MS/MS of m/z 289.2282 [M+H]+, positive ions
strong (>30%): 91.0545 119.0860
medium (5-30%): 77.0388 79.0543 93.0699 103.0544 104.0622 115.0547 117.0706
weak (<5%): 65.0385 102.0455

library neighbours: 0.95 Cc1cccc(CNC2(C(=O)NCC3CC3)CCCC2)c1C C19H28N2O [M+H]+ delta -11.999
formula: C18H28N2O
fragments: 119.0860 C9H11+, 104.0622 C8H8+, 91.0545 C7H7+
diagnostic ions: 91.0545 = benzyl/tropylium, 77.0388 = phenyl
smiles: c1(C)cc(C)ccc1CNC(CC(N)=O)C1CCCCC1
instrument: Bruker timsTOF Pro 2
collision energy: 60 eV
ccs: 174.1
